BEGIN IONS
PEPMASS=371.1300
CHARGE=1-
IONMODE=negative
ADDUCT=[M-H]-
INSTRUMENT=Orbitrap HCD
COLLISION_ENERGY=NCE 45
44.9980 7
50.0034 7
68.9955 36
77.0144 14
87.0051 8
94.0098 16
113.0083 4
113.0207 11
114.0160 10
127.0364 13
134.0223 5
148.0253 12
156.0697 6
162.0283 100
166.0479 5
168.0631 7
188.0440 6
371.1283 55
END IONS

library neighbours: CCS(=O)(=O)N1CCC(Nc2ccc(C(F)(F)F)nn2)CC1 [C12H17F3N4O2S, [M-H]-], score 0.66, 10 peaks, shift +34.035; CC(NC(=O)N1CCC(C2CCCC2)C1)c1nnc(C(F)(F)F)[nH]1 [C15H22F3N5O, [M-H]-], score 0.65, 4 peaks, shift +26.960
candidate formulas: C17H17F5N4 (-0.2 ppm), C15H14F2N10 (+0.5 ppm), C22H25FS2 (-2.4 ppm); 48 CHNOPSFCl formulas within 5 ppm
formula: C17H17F5N4
fragments: 168.0631 C9H8F2N-, 162.0283 C5H3F3N3-, 148.0253 C5H3F3N2-, 127.0364 C7H5F2-, 114.0160 C5H2F2N-, 113.0207 C6H3F2-, 77.0144 C4HN2-, 68.9955 CF3-
smiles: Fc1ccc(CN2CCC(Nc3ccc(C(F)(F)F)nn3)CC2)cc1F
